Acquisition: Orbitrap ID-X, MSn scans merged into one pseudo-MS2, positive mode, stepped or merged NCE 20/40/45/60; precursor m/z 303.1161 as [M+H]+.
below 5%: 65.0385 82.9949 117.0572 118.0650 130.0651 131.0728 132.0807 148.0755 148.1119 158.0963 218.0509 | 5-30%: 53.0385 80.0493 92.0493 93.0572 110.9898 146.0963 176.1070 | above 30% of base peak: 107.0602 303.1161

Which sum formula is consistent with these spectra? C16H18N2O2S
Resolved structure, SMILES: O=C(NC(c1cccnc1)C1CCOCC1)c1ccsc1
